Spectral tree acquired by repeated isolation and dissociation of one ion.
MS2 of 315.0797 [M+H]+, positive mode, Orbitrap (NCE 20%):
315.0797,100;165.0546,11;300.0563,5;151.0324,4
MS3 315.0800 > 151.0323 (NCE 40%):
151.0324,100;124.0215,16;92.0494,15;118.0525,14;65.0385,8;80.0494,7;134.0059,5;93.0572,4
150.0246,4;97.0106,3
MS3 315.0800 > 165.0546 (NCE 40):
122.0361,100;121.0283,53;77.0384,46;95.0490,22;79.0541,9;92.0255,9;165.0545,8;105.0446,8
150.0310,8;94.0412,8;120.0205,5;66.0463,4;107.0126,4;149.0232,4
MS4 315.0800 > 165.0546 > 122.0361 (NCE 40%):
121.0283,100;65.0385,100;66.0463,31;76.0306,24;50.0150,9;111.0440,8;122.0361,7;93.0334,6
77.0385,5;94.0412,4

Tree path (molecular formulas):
C16H15N2O3S+ -(C9H8O3)-> C7H7N2S+
C16H15N2O3S+ -(C7H6N2S)-> C9H9O3+ -(C2H3O)-> C7H6O2+
1. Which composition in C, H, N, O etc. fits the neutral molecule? C16H14N2O3S
2. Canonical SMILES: COc1cccc(C(=O)Nc2ccc3ncsc3c2)c1OC
